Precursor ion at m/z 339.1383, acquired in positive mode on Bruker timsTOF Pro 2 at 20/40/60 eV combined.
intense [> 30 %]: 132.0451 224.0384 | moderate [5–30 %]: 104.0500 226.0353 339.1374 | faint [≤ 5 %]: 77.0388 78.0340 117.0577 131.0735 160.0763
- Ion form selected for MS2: [M+H]+
- Monoisotopic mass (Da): 338.1300
- Precursor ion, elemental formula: C16H23N2O4S+
- Product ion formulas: 224.0384 C10H10NO3S+, 132.0451 C8H6NO+, 104.0500 C7H6N+, 78.0340 C5H4N+, 77.0388 C6H5+
- How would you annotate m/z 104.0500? C7H6N+
- Lost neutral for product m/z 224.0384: C6H13NO
- Is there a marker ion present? 77.0388 = phenyl
- What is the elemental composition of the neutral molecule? C16H22N2O4S
- How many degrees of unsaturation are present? 7
- Functional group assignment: amide, aniline nitrogen, sulfonamide, benzene ring, morpholine
- Report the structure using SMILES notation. CC1CN(C(=O)c2ccc(N3CCCS3(=O)=O)cc2)CC(C)O1
